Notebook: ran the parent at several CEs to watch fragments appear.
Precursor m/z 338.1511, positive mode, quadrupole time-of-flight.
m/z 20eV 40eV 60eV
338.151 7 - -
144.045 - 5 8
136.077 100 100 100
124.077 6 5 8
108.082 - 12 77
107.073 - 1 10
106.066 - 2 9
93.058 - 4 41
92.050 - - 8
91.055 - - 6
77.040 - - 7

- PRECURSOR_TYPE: [M+H]+
- Key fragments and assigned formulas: 136.077 C8H10NO+; 108.082 C7H10N+; 107.073 C7H9N+; 93.058 C6H7N+
- Empirical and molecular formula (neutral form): C19H19N3O3
- Identity: N-[(4,6-dimethyl-2-oxo-1,2-dihydropyridin-3-yl)methyl]-5-methyl-3-phenyl-1,2-oxazole-4-carboxamide
- In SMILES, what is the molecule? Cc1cc(C)c(CNC(=O)c2c(-c3ccccc3)noc2C)c(=O)[nH]1
